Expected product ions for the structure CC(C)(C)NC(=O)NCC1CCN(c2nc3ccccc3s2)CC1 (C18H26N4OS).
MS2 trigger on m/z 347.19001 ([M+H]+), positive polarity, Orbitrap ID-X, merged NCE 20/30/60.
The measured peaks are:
[347.18955,100] "C18H27N4OS+"
[274.10117,70] "C14H16N3OS+"
[231.09527,53] "C13H15N2S+"
[248.12171,43] "C13H18N3S+"
[291.12762,28] "C14H19N4OS+"
[163.03255,22] "C8H7N2S+"
[177.04832,10] "C9H9N2S+"
[123.05496,7]
[151.03244,6] "C7H7N2S+"
[57.06983,5] "C4H9+"
[81.06976,5] "C6H9+"
[203.06393,4] "C11H11N2S+"
[189.04820,3] "C10H9N2S+"
[136.02173,2] "C7H6NS+"
[202.05598,2] "C11H10N2S+"
